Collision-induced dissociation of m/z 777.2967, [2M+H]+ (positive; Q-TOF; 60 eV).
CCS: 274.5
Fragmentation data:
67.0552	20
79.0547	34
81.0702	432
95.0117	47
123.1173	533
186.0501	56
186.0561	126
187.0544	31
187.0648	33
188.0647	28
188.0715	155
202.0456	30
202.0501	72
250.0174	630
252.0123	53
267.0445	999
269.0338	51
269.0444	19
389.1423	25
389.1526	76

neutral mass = 388.1457
fragments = 389.1526 C20H25N2O4S+; 250.0174 C11H8NO4S+; 188.0715 C11H10NO2+; 186.0561 C11H8NO2+; 123.1173 C9H15+; 95.0117 C5H3O2+; 81.0702 C6H9+; 79.0547 C6H7+
formula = C20H24N2O4S
smiles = CC(NS(=O)(=O)c1ccc(NC(=O)c2ccco2)cc1)C1CC2CCC1C2
